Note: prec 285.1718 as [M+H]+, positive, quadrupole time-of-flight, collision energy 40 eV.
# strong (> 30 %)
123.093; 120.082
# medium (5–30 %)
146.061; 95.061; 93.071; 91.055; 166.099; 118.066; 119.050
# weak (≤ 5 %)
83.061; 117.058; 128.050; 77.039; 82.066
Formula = C16H20N4O
Groups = urea, benzene ring, pyrazole
Smiles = Cc1cc(CC(C)NC(=O)N2Cc3ccccc3C2)n[nH]1
